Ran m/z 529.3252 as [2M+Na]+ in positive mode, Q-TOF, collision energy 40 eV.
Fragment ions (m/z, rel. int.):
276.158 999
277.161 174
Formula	C14H23NO3
Fragments	276.158 C14H23NNaO3+
Rdbe	4
